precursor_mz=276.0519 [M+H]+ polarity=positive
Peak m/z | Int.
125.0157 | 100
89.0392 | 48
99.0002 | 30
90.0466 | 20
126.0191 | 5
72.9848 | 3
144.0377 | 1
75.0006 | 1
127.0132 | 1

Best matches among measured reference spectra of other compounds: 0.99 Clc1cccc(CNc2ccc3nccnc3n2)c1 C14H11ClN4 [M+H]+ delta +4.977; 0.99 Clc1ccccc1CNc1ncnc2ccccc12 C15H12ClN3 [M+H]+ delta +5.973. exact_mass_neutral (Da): 275.0437. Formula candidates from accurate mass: C10H10FNO7 (+1.8 ppm), C7H15Cl2N3O4 (+2.4 ppm), C6H15ClN3O5P (+3.0 ppm), C11H9ClF3N3 (+3.3 ppm); 36 CHNOPSFCl formulas within 10 ppm. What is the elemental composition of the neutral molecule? C11H9ClF3N3. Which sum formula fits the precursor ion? C11H10ClF3N3+. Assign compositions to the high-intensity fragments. 125.0157 C7H6Cl+; 89.0392 C7H5+. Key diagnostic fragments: 125.0157 = chlorobenzyl. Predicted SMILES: FC(F)(F)c1c[nH]c(NCc2ccccc2Cl)n1. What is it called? N-[(2-chlorophenyl)methyl]-4-(trifluoromethyl)-1H-imidazol-2-amine. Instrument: Bruker timsTOF Pro 2. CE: 60 eV. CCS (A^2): 154.4.
